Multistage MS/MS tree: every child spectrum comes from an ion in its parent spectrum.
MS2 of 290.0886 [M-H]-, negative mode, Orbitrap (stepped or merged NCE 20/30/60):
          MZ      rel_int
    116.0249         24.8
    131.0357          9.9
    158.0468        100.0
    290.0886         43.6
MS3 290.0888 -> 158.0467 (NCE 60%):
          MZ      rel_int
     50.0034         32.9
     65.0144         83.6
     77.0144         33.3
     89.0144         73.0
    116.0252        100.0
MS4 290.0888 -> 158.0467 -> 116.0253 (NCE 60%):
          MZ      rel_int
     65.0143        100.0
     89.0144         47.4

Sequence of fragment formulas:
C12H12N5O4- -(C5H8O4)-> C7H4N5- -(CH2N2)-> C6H2N3-
{"formula": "C12H13N5O4", "class": "Pyrrolopyrimidine nucleosides and nucleotides", "np_class": "Carbohydrates > Nucleosides > Purine nucleos(t)ides", "smiles": "C1(O)C(O)C(CO)OC1n1cc(C#N)c2c(N)ncnc21", "name": "Toyocamycin", "reported_from": "Streptomyces diastatochromogenes, Streptomyces toyocaensis, Streptomyces sparsogenes, Streptomyces rimosus"}
